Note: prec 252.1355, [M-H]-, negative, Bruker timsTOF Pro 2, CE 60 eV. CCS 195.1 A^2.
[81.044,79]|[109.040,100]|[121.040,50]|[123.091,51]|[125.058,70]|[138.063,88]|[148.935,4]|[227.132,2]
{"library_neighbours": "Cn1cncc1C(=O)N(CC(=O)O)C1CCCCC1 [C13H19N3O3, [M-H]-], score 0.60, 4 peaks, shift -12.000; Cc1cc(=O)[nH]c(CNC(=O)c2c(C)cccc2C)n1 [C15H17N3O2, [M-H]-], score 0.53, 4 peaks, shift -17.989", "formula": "C12H19N3O3", "fragments": "121.040 C6H5N2O-; 109.040 C5H5N2O-; 81.044 C4H5N2-", "rdbe": "5", "smiles": "CC(C)c1noc(N2CC(C)C(CC(=O)O)C2)n1"}
